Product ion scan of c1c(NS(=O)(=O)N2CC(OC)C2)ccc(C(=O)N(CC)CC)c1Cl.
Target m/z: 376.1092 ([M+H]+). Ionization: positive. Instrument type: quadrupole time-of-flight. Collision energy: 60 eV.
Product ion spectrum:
Ion at 190.1105, int. 17
Ion at 161.0716, int. 100 [C9H9N2O+]
Ion at 160.0638, int. 16
Ion at 154.0060, int. 31 [C7H5ClNO+]
Ion at 151.9900, int. 32 [C7H3ClNO+]
Ion at 147.0921, int. 19
Ion at 147.0556, int. 13
Ion at 133.0762, int. 23
Ion at 133.0400, int. 46
Ion at 132.0324, int. 22
Ion at 126.0111, int. 18 [C6H5ClN+]
Ion at 123.9953, int. 54 [C6H3ClN+]
Ion at 119.0605, int. 15
Ion at 118.0290, int. 26 [C7H4NO+]
Ion at 106.0656, int. 14
Ion at 105.0448, int. 21
Ion at 91.0419, int. 13 [C6H5N+]
Ion at 90.0340, int. 30 [C6H4N+]
Ion at 72.0444, int. 13 [C3H6NO+]
